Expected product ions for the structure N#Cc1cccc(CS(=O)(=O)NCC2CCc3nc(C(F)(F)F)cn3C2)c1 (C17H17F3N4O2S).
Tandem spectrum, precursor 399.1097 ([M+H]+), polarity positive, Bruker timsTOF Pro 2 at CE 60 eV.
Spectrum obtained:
**big peaks** 150.0407 189.0639
**mid-size peaks** 116.0502 130.0346 163.0483 164.0561 169.0579 175.0483
**small peaks** 143.0416 149.0331 201.0640
